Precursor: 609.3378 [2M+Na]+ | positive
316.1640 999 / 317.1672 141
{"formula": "C15H23N3O3", "instrument": "Bruker timsTOF Pro 2", "collision_energy": "stepped 20/40/60 eV", "ccs": "246.2"}
